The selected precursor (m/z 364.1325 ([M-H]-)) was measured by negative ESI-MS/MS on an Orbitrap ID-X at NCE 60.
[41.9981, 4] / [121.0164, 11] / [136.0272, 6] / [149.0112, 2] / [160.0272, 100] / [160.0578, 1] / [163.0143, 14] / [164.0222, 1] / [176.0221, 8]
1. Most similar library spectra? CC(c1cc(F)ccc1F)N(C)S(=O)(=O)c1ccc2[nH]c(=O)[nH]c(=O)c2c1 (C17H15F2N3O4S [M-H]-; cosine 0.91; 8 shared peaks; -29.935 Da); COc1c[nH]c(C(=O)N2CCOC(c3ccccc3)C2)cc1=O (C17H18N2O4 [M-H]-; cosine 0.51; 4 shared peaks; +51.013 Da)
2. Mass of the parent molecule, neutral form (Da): 365.1409
3. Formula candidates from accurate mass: C14H27ClF3NO2S (-1.5 ppm), C17H23N3O4S (-3.2 ppm), C25H19NO2 (-4.9 ppm); 42 CHNOPSFCl formulas within 5 ppm
4. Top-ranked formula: C17H23N3O4S
5. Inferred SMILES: CC(C1CCCCC1)N(C)S(=O)(=O)c1ccc2[nH]c(=O)[nH]c(=O)c2c1
